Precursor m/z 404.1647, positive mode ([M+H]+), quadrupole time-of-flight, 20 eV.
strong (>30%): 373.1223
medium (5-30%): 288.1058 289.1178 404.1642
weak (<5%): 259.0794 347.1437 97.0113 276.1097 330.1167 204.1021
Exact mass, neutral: 403.1566
Proposed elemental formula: C20H25N3O4S
Translate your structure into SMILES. CNC(=O)NC(=O)CCN1CCc2cc(OC)c(OC)cc2C1c1cccs1
Structure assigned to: 1-{3-[6,7-dimethoxy-1-(thiophen-2-yl)-1,2,3,4-tetrahydroisoquinolin-2-yl]propanoyl}-3-methylurea
